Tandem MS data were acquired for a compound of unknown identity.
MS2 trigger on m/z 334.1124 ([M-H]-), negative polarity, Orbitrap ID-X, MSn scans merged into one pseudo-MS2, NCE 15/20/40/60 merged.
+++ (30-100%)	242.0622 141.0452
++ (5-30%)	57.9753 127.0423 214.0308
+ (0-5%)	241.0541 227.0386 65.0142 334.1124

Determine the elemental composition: C18H17N5S. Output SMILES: CCn1c(SCc2cccnc2)nnc1-c1c[nH]c2ccccc12.
